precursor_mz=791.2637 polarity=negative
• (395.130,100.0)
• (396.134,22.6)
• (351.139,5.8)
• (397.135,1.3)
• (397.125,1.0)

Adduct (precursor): [2M-H]-
Chemical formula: C18H24N2O6S
Instrument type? Bruker timsTOF Pro 2
CE: 40 eV
CCS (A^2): 266.6
